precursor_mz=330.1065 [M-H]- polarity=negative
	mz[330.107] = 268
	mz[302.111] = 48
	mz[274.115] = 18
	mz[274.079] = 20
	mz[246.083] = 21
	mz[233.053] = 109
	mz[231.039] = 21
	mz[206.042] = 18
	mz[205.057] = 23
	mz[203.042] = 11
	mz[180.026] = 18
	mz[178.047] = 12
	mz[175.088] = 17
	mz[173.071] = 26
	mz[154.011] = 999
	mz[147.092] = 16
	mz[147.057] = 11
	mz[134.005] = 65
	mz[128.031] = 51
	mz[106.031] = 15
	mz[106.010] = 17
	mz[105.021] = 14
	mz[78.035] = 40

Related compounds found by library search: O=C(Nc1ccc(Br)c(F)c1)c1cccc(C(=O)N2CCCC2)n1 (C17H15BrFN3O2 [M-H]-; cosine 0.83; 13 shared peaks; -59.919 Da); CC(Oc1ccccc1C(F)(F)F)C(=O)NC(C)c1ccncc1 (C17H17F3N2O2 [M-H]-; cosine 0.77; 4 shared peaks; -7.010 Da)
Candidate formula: C17H15F2N3O2
MS2 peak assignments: 233.053 C12H7F2N2O-, 154.011 C7H2F2NO-, 134.005 C7HFNO-
Ring/double-bond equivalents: 11
Tentative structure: O=C(Nc1ccc(F)c(F)c1)c1cccc(C(=O)N2CCCC2)n1
Compound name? N-(3,4-difluorophenyl)-6-(pyrrolidine-1-carbonyl)pyridine-2-carboxamide
Instrument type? Bruker timsTOF Pro 2
CE: 40 eV
CCS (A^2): 179.0
